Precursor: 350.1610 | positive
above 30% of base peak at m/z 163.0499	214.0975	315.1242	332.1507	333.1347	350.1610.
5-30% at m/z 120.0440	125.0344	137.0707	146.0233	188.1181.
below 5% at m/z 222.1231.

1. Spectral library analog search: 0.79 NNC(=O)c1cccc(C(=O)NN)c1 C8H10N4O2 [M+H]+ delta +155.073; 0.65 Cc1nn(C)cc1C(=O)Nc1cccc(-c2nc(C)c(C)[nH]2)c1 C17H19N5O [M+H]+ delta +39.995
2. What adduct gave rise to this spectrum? [M+H]+
3. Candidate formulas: C15H24FNO7 (+0.1 ppm), C19H19N5O2 (-0.4 ppm), C14H20ClN9 (+2.0 ppm), C9H25F2N7OS2 (+2.1 ppm), C12H25F2NO8 (-3.1 ppm); 26 CHNOPSFCl formulas within 5 ppm
4. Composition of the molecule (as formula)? C19H19N5O2
5. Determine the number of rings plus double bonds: 13
6. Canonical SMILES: Cc1cc(C)cc(-c2cc(NC(=O)c3ccc(NC(N)=O)cc3)n[nH]2)c1
7. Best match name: 4-(carbamoylamino)-N-[3-(3,5-dimethylphenyl)-1H-pyrazol-5-yl]benzamide
8. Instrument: Orbitrap ID-X
9. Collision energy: 30% (normalized)
